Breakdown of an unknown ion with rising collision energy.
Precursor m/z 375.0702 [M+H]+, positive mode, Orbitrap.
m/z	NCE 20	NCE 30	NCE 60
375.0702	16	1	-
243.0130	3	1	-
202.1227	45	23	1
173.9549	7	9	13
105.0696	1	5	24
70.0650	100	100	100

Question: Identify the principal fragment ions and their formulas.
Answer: 202.1227 C13H16NO+, 173.9549 C5H5BrNO+, 105.0696 C8H9+, 70.0650 C4H8N+
Question: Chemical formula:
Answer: C18H19BrN2O2
Question: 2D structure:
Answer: Cc1cccc(CC(=O)N2CCC(Oc3ncccc3Br)C2)c1
